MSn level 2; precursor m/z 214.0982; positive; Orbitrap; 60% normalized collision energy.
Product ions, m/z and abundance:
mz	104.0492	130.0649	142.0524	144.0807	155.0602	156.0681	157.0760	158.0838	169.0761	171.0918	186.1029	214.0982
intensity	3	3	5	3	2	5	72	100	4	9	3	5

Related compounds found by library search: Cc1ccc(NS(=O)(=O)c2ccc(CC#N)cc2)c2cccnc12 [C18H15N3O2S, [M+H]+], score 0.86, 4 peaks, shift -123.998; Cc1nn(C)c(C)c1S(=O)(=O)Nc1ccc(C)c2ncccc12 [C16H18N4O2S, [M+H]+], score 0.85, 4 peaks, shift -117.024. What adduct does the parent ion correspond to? [M+H]+. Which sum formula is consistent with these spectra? C12H11N3O. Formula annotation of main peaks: 171.0918 C11H11N2+; 169.0761 C11H9N2+; 158.0838 C10H10N2+; 157.0760 C10H9N2+; 156.0681 C10H8N2+; 142.0524 C9H6N2+; 104.0492 C7H6N+. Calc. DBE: 9. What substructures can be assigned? lactam; pyridine. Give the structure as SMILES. O=C1NCCc2[nH]c(-c3ccncc3)cc21.
